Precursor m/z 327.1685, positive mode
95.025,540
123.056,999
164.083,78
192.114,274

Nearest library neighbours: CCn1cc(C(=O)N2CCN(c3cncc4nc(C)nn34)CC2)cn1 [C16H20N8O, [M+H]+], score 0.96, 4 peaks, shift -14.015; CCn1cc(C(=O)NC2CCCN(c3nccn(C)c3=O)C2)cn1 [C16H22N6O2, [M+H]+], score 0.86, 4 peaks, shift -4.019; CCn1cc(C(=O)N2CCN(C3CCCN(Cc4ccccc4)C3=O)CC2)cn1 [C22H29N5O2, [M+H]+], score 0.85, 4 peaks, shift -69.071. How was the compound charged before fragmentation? [M+H]+. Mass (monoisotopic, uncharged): 326.1604. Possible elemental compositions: C15H18N8O (+2.7 ppm), C14H23ClN6O (-3.0 ppm), C12H22N8OS (-7.7 ppm); 37 CHNOPSFCl formulas within 10 ppm. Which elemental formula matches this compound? C15H18N8O. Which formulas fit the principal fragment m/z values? 192.114 C10H14N3O+, 164.083 C8H10N3O+, 123.056 C6H7N2O+, 95.025 C4H3N2O+. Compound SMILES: CCn1cc(C(=O)N2CCN(c3cncc4ncnn34)CC2)cn1. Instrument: Bruker timsTOF Pro 2. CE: 40 eV. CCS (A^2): 181.8.
